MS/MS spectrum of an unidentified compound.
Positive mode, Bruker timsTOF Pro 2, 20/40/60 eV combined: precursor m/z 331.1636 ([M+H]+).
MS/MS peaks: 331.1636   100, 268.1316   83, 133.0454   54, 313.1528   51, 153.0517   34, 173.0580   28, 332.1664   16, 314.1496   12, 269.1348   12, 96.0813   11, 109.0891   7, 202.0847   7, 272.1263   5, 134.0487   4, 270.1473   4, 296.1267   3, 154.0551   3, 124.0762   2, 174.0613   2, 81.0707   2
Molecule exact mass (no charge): 330.1555
Any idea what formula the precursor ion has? C16H22F3N2O2+
Which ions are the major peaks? 313.1528 C16H20F3N2O+, 268.1316 C15H17F3N+, 173.0580 C9H8F3+
What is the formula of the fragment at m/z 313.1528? C16H20F3N2O+
In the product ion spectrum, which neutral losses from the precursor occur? H2O (water) to 313.1528
Which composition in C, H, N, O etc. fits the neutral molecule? C16H21F3N2O2
How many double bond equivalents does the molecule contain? 6
Does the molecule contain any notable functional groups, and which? amide; alcohol; tertiary amine; benzene ring; piperidine; trifluoromethyl
2D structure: C1(O)(CC(N)=O)CCCN(CCc2cccc(C(F)(F)F)c2)C1
